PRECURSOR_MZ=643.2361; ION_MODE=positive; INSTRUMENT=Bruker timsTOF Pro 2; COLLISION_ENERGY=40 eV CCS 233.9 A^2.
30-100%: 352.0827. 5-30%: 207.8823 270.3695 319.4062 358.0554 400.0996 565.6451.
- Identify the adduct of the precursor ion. [2M+H]+
- Formula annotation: C15H19N3O3S
